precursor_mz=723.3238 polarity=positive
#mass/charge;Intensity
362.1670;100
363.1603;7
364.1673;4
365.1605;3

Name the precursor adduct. [2M+H]+
Candidate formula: C17H23N5O2S
Calc. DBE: 9
MS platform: Bruker timsTOF Pro 2
Collision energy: 20 eV
CCS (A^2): 268.2
